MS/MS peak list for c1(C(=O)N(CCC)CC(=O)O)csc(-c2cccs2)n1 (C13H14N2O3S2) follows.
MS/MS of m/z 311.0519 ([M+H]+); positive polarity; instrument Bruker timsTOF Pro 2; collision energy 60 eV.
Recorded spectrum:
strong (>30%): 122.007
medium (5-30%): 124.003 134.007 165.978 [C7H4NS2+] 193.974 [C8H4NOS2+]
weak (<5%): 94.996 138.968
Ion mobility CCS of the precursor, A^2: 168.4
